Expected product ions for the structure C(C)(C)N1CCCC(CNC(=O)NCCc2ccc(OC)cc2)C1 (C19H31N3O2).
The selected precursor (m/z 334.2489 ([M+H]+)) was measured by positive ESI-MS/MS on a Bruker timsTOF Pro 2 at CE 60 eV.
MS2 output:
> 30 %: 79.0541, 86.0967, 96.0808, 98.0965, 105.0701, 135.0807, 141.1027. 5–30 %: 77.0388, 81.0697, 103.0542, 120.0569, 140.1432.
CCS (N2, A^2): 172.7
